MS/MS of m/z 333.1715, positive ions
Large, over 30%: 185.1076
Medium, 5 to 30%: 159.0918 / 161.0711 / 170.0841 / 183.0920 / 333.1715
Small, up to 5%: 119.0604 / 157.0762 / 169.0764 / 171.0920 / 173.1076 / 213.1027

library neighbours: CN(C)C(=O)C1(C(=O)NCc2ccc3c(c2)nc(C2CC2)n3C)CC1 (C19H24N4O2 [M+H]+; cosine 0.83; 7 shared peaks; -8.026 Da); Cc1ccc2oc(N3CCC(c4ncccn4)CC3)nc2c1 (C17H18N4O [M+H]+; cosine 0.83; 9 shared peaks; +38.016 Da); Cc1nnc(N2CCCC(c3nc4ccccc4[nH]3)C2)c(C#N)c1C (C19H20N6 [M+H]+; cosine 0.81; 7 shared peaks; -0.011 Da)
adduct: [M+H]+
formula: C20H20N4O
fragments: 185.1076 C12H13N2+; 161.0711 C9H9N2O+; 159.0918 C10H11N2+
smiles: Cc1ccc2oc(N3CCC(c4nc5ccccc5[nH]4)CC3)nc2c1
instrument: Orbitrap ID-X
collision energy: NCE 45%
